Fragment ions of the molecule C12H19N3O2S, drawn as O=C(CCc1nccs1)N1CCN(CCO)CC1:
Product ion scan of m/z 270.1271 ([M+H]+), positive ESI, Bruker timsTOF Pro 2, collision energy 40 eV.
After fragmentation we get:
98.006:32 112.022:78 113.108:4 131.119:8 140.017:100 142.016:3
CCS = 163.1
